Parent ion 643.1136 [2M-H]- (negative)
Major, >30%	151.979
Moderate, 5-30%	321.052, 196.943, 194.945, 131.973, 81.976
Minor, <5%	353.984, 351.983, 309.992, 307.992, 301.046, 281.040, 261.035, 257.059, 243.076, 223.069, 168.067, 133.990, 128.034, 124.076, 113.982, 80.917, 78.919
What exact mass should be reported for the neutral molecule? 322.0599. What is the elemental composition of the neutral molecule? C12H13F3N2O3S. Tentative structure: CCC(NC(=O)C1CC1C(=O)O)c1nc(C(F)(F)F)cs1. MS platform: Bruker timsTOF Pro 2. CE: 60 eV. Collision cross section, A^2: 241.4.
